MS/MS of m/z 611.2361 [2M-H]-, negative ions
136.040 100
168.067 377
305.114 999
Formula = C15H18N2O5
Fragments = 305.114 C15H17N2O5-; 168.067 C8H10NO3-; 136.040 C7H6NO2-
Smiles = NC(=O)c1ccc(OCCC(=O)N2CCCC2C(=O)O)cc1
Instrument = Bruker timsTOF Pro 2
Collision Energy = 20 eV
Ccs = 248.1
